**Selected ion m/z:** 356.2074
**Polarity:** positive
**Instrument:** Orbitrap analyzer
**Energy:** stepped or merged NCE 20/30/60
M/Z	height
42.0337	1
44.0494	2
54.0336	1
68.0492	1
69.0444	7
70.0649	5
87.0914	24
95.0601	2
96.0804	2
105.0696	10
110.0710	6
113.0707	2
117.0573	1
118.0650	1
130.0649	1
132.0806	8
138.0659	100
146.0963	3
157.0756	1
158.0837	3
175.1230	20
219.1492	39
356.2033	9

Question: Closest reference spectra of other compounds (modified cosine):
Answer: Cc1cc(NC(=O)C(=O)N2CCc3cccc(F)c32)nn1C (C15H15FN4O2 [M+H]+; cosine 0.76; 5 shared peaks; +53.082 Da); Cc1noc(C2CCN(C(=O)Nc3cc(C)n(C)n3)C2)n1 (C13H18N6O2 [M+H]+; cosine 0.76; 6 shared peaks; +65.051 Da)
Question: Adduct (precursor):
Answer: [M+H]+
Question: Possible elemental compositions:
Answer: C11H29N7O4S (-0.1 ppm), C14H26ClN9 (+0.4 ppm), C19H25N5O2 (-2.0 ppm); 18 CHNOPSFCl formulas within 5 ppm
Question: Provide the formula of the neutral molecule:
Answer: C19H25N5O2
Question: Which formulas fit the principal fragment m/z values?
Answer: 219.1492 C13H19N2O+; 175.1230 C11H15N2+; 138.0659 C6H8N3O+; 132.0806 C9H10N+; 110.0710 C5H8N3+; 105.0696 C8H9+; 87.0914 C4H11N2+; 69.0444 C3H5N2+
Question: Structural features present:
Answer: amide, urea, benzene ring, piperazine, pyrazole
Question: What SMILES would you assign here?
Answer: c1(C)ccc(CC(=O)N2CCN(C(=O)Nc3cc(C)nn3C)CC2)cc1
